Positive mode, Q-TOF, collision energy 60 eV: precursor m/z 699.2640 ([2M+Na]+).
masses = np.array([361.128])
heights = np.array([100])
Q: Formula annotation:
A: C18H18N4O3
Q: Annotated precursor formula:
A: C36H36N8NaO6+
Q: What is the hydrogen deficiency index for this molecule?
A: 12
